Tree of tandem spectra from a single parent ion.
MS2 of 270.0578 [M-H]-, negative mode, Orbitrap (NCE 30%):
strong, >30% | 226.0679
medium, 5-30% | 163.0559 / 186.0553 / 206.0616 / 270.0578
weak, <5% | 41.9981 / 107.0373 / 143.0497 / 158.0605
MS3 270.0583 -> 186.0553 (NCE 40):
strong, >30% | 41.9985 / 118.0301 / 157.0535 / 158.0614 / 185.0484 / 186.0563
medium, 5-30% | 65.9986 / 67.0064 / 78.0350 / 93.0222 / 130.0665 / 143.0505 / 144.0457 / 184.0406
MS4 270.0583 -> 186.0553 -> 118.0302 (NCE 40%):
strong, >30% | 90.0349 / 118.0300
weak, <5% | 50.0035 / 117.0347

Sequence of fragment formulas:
C12H10F2NO4- -(CH2F2O2)-> C11H8NO2- -(C4H4O)-> C7H4NO-
Formula	C12H11F2NO4
Smiles	C1(C(=O)Nc2ccc(O)c(C(=O)O)c2)CC(F)(F)C1
Name	5-(3,3-difluorocyclobutaneamido)-2-hydroxybenzoic acid
